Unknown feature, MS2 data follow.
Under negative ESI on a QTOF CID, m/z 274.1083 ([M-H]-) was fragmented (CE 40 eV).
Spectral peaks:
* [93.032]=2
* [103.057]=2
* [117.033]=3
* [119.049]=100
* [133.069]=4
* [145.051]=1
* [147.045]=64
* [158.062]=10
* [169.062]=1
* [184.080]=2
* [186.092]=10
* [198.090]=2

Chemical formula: C15H17NO4. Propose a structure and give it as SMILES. O=C(O)CC1CN(Cc2coc3ccccc23)CCO1.
